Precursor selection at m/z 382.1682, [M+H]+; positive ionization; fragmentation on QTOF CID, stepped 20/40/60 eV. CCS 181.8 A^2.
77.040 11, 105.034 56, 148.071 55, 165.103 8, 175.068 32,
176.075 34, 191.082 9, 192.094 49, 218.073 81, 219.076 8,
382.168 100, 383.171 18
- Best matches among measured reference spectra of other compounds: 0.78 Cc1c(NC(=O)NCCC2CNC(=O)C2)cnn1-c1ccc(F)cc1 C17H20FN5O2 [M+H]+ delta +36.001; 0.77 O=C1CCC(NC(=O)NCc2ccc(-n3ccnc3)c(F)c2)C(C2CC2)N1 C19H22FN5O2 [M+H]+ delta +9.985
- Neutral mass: 381.1601
- What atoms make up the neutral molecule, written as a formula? C20H20FN5O2
- What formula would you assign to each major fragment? 218.073 C11H9FN3O+; 192.094 C10H11FN3+; 176.075 C10H9FN2+
- Molecular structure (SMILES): O=C(NCCNC(=O)c1ccccc1)NCc1ccc(-n2ccnc2)c(F)c1
- Title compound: N-{2-[({[3-fluoro-4-(1H-imidazol-1-yl)phenyl]methyl}carbamoyl)amino]ethyl}benzamide
